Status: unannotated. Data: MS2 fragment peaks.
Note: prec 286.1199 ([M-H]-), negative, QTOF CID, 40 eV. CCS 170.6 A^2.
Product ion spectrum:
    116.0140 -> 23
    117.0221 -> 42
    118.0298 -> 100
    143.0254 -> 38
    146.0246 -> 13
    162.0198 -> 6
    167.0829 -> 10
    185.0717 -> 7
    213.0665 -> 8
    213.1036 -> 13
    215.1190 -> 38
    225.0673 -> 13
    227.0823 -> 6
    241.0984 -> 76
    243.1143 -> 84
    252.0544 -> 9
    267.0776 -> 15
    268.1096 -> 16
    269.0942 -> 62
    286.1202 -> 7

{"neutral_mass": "287.1270", "precursor_ion": "C15H16N3O3-", "fragments": "269.0942 C15H13N2O3-, 243.1143 C14H15N2O2-, 241.0984 C14H13N2O2-, 215.1190 C13H15N2O-, 143.0254 C8H3N2O-, 118.0298 C7H4NO-, 117.0221 C7H3NO-, 116.0140 C7H2NO-", "neutral_losses": "H3N (ammonia) to 269.0942; CHNO (isocyanic acid) to 243.1143; CH3NO (formamide (or NH3 + CO)) to 241.0984", "formula": "C15H17N3O3", "rdbe": "9", "groups": "amide; phenol; nitrile; benzene ring; piperidine", "smiles": "CC1CCN(C(=O)c2ccc(C#N)c(O)c2)C(C(N)=O)C1"}
